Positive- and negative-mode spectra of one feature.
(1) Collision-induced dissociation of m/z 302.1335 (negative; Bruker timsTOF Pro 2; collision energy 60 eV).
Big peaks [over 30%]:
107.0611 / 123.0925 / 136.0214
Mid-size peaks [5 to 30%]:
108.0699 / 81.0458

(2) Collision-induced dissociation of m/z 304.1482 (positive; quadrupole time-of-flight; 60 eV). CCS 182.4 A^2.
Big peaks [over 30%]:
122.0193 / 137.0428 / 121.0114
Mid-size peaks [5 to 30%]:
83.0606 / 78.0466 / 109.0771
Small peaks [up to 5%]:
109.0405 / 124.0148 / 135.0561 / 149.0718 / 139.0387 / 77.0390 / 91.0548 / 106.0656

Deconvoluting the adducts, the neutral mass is 303.1408 from 302.1335 as [M-H]-; 303.1409 from 304.1482 as [M+H]+.
{"formula": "C16H21N3OS", "fragments": "from the [M-H]- precursor, 136.0214 C7H6NS-, 123.0925 C7H11N2-, 108.0699 C6H8N2-, 107.0611 C6H7N2-, 81.0458 C4H5N2-", "smiles": "CSc1ccc(CNC(=O)c2c(C)n[nH]c2C(C)C)cc1"}
